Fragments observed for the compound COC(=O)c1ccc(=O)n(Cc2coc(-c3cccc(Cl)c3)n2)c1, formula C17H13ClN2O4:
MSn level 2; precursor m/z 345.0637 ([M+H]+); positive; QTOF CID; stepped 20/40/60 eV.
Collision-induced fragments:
101.039 (125)
102.047 (195)
137.016 (1000)
164.027 (275) C9H7ClN+
192.022 (729) C10H7ClNO+
345.065 (159) C17H14ClN2O4+
Collision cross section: 180.5
